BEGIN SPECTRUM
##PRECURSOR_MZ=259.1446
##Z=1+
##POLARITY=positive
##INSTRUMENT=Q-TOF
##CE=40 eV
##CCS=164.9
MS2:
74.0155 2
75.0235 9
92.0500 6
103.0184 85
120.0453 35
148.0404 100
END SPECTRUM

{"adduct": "[M+H]+", "formula": "C15H18N2O2", "name": "N1-{1'-methyl-[1,1'-bi(cyclopropane)]-1-yl}benzene-1,4-dicarboxamide", "smiles": "C1(NC(=O)c2ccc(C(N)=O)cc2)(C2(C)CC2)CC1"}
